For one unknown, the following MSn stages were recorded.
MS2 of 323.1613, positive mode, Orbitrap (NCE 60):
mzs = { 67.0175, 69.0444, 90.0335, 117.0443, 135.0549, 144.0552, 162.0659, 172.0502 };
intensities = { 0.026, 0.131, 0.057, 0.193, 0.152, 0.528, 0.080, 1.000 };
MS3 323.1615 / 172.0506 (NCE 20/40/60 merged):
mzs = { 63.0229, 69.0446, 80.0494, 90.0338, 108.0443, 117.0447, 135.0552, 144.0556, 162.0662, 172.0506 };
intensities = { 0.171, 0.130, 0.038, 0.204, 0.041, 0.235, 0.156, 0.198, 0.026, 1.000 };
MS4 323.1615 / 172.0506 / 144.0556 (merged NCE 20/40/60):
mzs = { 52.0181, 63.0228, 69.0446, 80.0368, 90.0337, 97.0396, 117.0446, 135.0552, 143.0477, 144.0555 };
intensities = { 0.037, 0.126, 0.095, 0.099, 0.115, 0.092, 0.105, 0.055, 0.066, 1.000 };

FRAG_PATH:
C17H19N6O+, minus C8H13N3 gives C9H6N3O+, minus CO gives C8H6N3+
adduct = [M+H]+
formula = C17H18N6O
smiles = O=C(c1ccc(-n2cccn2)nc1)N1CCCC(c2ccn[nH]2)C1
